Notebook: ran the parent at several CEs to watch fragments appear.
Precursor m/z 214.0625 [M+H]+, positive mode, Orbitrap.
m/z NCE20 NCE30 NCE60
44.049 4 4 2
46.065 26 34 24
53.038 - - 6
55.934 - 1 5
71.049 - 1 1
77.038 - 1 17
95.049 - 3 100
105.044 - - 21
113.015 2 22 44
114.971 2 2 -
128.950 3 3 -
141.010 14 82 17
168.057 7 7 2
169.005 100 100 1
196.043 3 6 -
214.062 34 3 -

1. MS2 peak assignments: 169.005 C8H6ClO2+, 141.010 C7H6ClO+, 113.015 C6H6Cl+, 77.038 C6H5+, 46.065 C2H8N+
2. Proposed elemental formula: C10H12ClNO2
3. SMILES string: CN(C)C(C(=O)O)c1ccc(Cl)cc1
